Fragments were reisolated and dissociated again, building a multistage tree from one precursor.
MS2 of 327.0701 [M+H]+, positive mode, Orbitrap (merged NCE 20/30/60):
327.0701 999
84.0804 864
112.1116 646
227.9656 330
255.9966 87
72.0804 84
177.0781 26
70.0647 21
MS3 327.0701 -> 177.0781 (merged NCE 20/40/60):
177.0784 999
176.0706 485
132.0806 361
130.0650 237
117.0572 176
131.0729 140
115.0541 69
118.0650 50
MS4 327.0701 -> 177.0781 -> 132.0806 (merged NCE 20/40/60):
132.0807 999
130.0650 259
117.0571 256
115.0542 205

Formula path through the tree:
C14H20BrN2O2+ -(C4H9BrN)-> C10H11NO2+ -(CHO2)-> C9H10N+
formula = C14H19BrN2O2
smiles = O=C(O)c1cc(Br)cc(NCCCN2CCCC2)c1
